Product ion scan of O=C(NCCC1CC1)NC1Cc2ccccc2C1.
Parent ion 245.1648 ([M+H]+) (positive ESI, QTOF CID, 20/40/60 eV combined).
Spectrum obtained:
86.097	136
91.055	246
115.055	474
117.070	748
129.103	21
134.097	59
245.166	1000
Ion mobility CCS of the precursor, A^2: 157.8
